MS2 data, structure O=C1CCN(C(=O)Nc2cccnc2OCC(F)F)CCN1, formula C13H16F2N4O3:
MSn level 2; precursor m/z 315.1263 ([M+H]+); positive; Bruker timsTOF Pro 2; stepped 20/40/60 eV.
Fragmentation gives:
70.029	2	C3H4NO+
73.076	4	C3H9N2+
86.060	14	C4H8NO+
87.055	4	C3H7N2O+
91.029	4	C5H3N2+
92.037	4	C5H4N2+
98.060	3	C5H8NO+
99.056	100	C4H7N2O+
110.048	7	C5H6N2O+
115.087	19	C5H11N2O+
119.024	6	C6H3N2O+
136.027	12
137.035	9	C6H5N2O2+
141.066	8	C6H9N2O2+
175.068	11	C7H9F2N2O+
181.042	2
201.048	18	C8H7F2N2O2+
315.127	14	C13H17F2N4O3+
